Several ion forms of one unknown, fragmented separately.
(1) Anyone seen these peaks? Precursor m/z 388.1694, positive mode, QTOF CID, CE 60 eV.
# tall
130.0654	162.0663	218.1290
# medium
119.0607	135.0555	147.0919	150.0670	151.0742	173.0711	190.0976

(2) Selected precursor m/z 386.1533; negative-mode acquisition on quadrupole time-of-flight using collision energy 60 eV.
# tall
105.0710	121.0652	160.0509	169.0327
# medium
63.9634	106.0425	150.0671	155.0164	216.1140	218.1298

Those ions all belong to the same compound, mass 387.1621 from 388.1694 as [M+H]+; 387.1606 from 386.1533 as [M-H]-.
formula: C20H25N3O3S
fragments: from the [M+H]+ precursor, 218.1290 C12H16N3O+, 190.0976 C10H12N3O+, 162.0663 C8H8N3O+, 147.0919 C9H11N2+, 135.0555 C7H7N2O+
smiles: CCc1cccc(S(=O)(=O)Nc2cc(C(N)=O)ccc2N2CCCCC2)c1
